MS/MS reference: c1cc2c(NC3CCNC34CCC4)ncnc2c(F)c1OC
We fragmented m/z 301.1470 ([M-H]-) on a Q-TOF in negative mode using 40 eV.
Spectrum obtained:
mz,intensity,formula
135.012,42,
177.035,19,
189.047,100,C10H6FN2O-
202.042,52,C10H5FN3O-
204.056,7,
204.059,17,C10H7FN3O-
216.057,12,C11H7FN3O-
273.117,9,C14H14FN4O-
286.120,7,
301.148,5,C16H18FN4O-
